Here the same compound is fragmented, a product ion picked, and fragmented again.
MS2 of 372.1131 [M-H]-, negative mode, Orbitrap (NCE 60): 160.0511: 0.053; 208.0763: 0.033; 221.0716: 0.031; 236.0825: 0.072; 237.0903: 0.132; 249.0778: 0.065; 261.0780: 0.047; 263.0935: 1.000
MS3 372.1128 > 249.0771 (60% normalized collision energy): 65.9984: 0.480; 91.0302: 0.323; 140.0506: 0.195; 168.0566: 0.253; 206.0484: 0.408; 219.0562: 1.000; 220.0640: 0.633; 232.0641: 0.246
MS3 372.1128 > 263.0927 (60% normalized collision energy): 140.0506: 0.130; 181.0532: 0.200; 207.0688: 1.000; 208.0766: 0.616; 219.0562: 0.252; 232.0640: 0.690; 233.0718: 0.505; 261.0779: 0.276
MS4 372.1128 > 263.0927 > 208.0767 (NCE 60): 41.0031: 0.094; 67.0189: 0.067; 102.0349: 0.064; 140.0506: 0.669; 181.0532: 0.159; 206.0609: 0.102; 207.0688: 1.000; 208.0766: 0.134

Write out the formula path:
C17H18N5O3S- -(C3H9NO2S)-> C14H9N4O-
C17H18N5O3S- -(C2H7NO2S)-> C15H11N4O-
FORMULA	C17H19N5O3S
SMILES	CN(C)S(=O)(=O)N1CCc2c(nc3cc(-c4ccccc4)[nH]n3c2=O)C1
NAME	N~6~,N~6~-DIMETHYL-9-OXO-2-PHENYL-5,7,8,9-TETRAHYDROPYRAZOLO[1,5-A]PYRIDO[3,4-D]PYRIMIDINE-6(1H)-SULFONAMIDE
